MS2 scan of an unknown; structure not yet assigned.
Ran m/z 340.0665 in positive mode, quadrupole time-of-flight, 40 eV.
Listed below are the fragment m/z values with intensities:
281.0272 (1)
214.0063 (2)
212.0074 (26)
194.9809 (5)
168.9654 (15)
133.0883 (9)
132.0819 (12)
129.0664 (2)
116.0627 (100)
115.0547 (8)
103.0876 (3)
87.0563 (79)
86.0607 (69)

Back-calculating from [M+H]+, 340.0665 - 1.0073 yields a neutral mass of 339.0592 Da.
Allowing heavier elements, C14H18BrN3O2 fits at +2.9 ppm (RDBE 7).
Fragment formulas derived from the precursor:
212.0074 C9H11BrN+, loss of C5H8N2O2
194.9809 C9H8Br+, loss of C5H11N3O2
168.9654 C7H6Br+, loss of C7H13N3O2
133.0883 C9H11N+, loss of C5H8BrN2O2
132.0819 C9H10N+, loss of C5H9BrN2O2
116.0627 C9H8+, loss of C5H11BrN3O2
115.0547 C9H7+, loss of C5H12BrN3O2
87.0563 C3H7N2O+, loss of C11H12BrNO
86.0607 C4H8NO+, loss of C10H11BrN2O
Parts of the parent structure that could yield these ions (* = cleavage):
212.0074 *NC1CC1c1ccccc1Br
194.9809 *C1CC1c1ccccc1Br
168.9654 *C(*)c1ccccc1Br
133.0883 *NC1CC1c1ccccc1*
Taken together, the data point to CC(=O)NCCNC(=O)NC1CC1c1ccccc1Br (C14H18BrN3O2).
